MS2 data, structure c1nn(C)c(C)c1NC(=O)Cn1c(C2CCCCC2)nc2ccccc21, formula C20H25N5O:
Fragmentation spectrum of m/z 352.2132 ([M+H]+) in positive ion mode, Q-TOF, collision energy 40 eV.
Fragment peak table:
107.061; 3 / 109.077; 7 / 110.075; 18 / 111.056; 4 / 112.063; 2 / 124.088; 8 / 125.072; 2 / 135.056; 4 /
137.059; 3 / 152.083; 15 / 199.124; 2 / 201.139; 100 / 213.139; 5 / 241.134; 3 / 270.136; 2 / 352.214; 34
Ion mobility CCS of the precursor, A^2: 189.6
